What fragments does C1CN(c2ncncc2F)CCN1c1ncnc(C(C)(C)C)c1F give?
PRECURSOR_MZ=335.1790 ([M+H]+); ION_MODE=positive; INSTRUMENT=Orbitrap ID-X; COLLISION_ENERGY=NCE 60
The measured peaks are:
335.179: 0.02 [C16H21F2N6+], 222.140: 0.11 [C12H17FN3+], 207.117: 0.05, 196.125: 0.15 [C10H15FN3+], 181.101: 0.11, 166.078: 1.00 [C8H9FN3+],
146.071: 0.06 [C8H8N3+], 140.062: 0.12 [C6H7FN3+], 113.051: 0.07, 97.020: 0.04 [C4H2FN2+], 91.054: 0.02
